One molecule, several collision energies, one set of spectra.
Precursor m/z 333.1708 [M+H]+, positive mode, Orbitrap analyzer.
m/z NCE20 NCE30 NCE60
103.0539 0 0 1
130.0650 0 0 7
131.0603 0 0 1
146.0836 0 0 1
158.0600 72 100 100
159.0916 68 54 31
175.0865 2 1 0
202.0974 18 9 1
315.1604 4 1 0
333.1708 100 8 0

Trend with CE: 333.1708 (C20H21N4O+) dominant early, 158.0600 (C10H8NO+) dominant late.
Fragments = 202.0974 C11H12N3O+; 159.0916 C10H11N2+; 158.0600 C10H8NO+
Formula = C20H20N4O
Smiles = Cn1cc(C(=O)NCCc2nc3ccccc3n2C)c2ccccc21
